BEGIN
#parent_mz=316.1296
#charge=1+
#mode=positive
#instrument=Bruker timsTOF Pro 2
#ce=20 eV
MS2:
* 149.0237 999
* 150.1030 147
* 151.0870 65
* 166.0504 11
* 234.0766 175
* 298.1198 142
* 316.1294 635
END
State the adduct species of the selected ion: [M+H]+. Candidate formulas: C16H17N3O4 (+1.3 ppm), C9H22FN5O2S2 (+7.7 ppm), C12H23ClFNO5 (-8.1 ppm), C10H22ClN3O6 (+8.3 ppm); 43 CHNOPSFCl formulas within 10 ppm. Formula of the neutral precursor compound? C16H17N3O4. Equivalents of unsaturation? 10. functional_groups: amide, benzene ring, pyrazole. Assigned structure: Cn1nccc1C1OCCC1NC(=O)c1cccc2c1OCO2.
